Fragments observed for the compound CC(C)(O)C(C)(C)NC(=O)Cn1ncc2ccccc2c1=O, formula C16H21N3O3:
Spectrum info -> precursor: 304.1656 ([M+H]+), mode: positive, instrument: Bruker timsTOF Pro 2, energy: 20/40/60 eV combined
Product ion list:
abundant (30-100%): 132.0459 159.0561 187.0510 286.1556
less abundant (5-30%): 77.0389 100.1128 104.0501 204.0771
CCS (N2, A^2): 255.8
